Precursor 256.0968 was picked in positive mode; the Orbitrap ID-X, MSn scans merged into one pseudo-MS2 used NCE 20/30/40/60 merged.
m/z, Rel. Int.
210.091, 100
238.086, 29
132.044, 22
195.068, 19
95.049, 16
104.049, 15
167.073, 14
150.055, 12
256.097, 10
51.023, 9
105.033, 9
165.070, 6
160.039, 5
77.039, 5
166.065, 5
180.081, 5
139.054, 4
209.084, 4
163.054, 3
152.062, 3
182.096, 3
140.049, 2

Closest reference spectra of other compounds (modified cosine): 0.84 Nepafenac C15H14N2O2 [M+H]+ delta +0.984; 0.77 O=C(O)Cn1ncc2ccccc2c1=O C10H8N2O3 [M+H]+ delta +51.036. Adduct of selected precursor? [M+H]+. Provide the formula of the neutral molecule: C15H13NO3. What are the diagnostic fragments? 105.033 = benzoyl, 77.039 = phenyl. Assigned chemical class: Benzophenones. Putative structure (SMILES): Nc1c(CC(=O)O)cccc1C(=O)c1ccccc1. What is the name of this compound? Amfenac.
